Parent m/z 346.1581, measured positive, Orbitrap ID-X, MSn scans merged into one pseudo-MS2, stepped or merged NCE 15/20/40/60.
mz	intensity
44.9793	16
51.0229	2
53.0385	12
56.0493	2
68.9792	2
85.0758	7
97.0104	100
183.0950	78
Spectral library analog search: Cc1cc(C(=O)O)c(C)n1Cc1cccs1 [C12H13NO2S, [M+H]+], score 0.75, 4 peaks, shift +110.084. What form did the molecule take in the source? [M+H]+. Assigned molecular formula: C18H23N3O2S. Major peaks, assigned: 183.0950 C9H15N2S+, 97.0104 C5H5S+, 53.0385 C4H5+. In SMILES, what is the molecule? CCOc1ccc(NC(=O)N2CCN(Cc3ccsc3)CC2)cc1.
